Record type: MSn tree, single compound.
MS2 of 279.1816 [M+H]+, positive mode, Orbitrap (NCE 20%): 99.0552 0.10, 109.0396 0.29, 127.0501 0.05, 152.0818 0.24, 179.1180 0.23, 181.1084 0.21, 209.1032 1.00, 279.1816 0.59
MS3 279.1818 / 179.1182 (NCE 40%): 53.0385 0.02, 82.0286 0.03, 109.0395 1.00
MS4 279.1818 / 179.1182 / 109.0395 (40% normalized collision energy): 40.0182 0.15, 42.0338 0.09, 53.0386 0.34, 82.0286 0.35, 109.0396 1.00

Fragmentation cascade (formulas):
C14H23N4O2+, minus C4H8N2O gives C10H15N2O+, minus C5H10 gives C5H5N2O+
Write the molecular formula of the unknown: C14H22N4O2. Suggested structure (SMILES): CCC(CC)n1ncc(C(=O)N2CCNC(=O)C2)c1C.
